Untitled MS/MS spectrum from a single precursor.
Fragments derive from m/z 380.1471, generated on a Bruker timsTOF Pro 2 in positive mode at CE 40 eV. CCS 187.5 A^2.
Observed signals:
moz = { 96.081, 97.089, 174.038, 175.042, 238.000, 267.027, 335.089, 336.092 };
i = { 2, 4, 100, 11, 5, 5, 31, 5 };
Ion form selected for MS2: [M+H]+. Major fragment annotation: 335.089 C16H19N2O2S2+; 267.027 C11H11N2O2S2+; 238.000 C10H8NO2S2+; 174.038 C10H8NS+; 97.089 C6H11N+. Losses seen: C2H7N (dimethylamine or ethylamine) to 335.089. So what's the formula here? C18H25N3O2S2. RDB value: 8. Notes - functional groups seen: secondary amine; sulfonamide; benzene ring; piperidine; thiazole. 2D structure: CCNCC1CCN(S(=O)(=O)c2cccc(-c3nc(C)cs3)c2)CC1. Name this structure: ethyl({1-[3-(4-methyl-1,3-thiazol-2-yl)benzenesulfonyl]piperidin-4-yl}methyl)amine.
